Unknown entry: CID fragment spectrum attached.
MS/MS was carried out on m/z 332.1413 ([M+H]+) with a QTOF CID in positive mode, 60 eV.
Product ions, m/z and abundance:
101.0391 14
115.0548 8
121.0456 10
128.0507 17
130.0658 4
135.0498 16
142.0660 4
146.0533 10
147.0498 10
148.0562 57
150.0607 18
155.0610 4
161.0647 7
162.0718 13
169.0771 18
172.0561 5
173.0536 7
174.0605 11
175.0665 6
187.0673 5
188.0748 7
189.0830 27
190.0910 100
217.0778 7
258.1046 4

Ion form [M+H]+; neutral M computed as 332.1413 - 1.0073 = 331.1340.
Elemental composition C17H18FN3O3 (+2.4 ppm, RDBE 10), picked from 56 formulas within 10 ppm.
Explaining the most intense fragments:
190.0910 C11H11FN2+, loss of C6H8NO3
189.0830 C11H10FN2+, loss of C6H9NO3
174.0605 C10H7FN2+, loss of C7H12NO3
162.0718 C10H9FN+, loss of C7H10N2O3
148.0562 C9H7FN+, loss of C8H12N2O3
Pieces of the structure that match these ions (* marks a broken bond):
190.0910 *c1ccc(-n2nc(C)cc2C)c(F)c1
189.0830 *c1ccc(-n2nc(C)cc2C)c(F)c1
Assigned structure Cc1cc(C)n(-c2ccc(C(=O)N(CC(=O)O)C3CC3)cc2F)n1; molecular formula C17H18FN3O3.
